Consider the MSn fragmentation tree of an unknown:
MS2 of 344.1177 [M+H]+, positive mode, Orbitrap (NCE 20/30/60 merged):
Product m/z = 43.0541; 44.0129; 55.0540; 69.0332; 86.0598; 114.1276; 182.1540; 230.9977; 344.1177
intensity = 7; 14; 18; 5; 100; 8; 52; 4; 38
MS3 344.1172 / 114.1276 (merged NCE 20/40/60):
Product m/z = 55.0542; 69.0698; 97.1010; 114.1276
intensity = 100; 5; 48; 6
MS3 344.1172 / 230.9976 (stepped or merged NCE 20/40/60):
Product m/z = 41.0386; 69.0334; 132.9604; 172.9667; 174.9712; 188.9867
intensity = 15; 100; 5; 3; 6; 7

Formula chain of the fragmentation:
C17H24Cl2NO2+, minus C10H8Cl2O2 gives C7H16N+
C17H24Cl2NO2+, minus C7H15N gives C10H9Cl2O2+
What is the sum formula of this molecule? C17H23Cl2NO2. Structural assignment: O=C(CCCOc1ccc(Cl)cc1Cl)NC1CCCCCC1.
